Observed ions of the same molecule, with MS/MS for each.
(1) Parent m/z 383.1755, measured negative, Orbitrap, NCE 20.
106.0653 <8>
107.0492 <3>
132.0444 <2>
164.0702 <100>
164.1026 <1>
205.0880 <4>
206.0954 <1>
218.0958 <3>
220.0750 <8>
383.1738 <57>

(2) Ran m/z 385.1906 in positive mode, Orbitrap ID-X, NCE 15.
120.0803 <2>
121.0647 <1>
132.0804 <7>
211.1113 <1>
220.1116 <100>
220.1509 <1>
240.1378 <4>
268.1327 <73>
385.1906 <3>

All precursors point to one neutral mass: 384.1828 from 383.1755 as [M-H]-, 384.1833 from 385.1906 as [M+H]+.
formula: C25H24N2O2
fragments: from the [M-H]- precursor, 205.0880 C15H11N-; 164.0702 C9H10NO2-; 107.0492 C7H7O-; 106.0653 C7H8N-
smiles: Cc1ccc(OCC(=O)NCC(c2ccccc2)c2c[nH]c3ccccc23)cc1
